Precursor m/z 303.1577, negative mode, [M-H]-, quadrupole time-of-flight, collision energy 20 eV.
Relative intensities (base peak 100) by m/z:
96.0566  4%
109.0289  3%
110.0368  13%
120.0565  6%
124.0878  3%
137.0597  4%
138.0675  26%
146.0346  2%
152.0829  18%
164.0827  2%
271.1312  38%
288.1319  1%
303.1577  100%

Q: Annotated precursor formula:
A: C14H19N6O2-
Q: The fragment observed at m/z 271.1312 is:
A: C13H15N6O-
Q: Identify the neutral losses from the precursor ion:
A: CH4O (methanol) to 271.1312
Q: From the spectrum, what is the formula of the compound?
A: C14H20N6O2
Q: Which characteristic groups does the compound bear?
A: methoxy, aniline nitrogen, pyrrolidine
Q: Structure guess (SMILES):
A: CCOc1cncc(N2CC(OC)CC2c2nc(C)n[nH]2)n1
